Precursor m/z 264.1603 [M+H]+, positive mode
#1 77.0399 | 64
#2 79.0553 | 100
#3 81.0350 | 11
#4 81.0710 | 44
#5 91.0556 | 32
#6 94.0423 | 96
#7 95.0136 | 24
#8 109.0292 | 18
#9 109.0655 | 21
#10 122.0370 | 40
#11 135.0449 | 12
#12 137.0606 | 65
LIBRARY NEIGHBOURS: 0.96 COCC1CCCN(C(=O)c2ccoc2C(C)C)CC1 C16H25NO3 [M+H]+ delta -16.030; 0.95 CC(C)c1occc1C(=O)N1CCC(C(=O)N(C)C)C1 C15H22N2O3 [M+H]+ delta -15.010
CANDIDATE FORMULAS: C8H21N7OS (+0.7 ppm), C15H21NO3 (+3.3 ppm), C13H23F2NS (+4.2 ppm), C13H18FN5 (-6.1 ppm), C8H18FN7O2 (+9.2 ppm); 9 CHNOPSFCl formulas within 10 ppm
FORMULA: C15H21NO3
SMILES: CC(C)c1occc1C(=O)N1CC(C2CCOC2)C1
NAME: 3-(oxolan-3-yl)-1-[2-(propan-2-yl)furan-3-carbonyl]azetidine
INSTRUMENT: Bruker timsTOF Pro 2
COLLISION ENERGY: 60 eV
CCS: 162.9
